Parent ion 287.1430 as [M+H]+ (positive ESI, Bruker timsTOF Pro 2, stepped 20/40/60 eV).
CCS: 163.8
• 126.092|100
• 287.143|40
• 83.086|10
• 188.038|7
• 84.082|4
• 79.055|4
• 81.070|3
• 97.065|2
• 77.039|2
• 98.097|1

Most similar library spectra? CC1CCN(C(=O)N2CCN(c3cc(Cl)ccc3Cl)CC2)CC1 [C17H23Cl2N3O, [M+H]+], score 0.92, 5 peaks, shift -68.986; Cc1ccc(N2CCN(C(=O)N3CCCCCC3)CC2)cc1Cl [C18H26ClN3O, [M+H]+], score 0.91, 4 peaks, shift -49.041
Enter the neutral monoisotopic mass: 286.1351
Molecular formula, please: C13H22N2O3S
Product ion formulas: 188.038 C7H10NO3S+; 126.092 C7H12NO+; 84.082 C5H10N+; 83.086 C6H11+; 79.055 C6H7+
Anyone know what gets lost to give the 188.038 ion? C6H13N
Structural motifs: sulfone; urea; piperidine; pyrrolidine
Structure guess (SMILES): CC1CCN(C(=O)N2CC3CCS(=O)(=O)C3C2)CC1
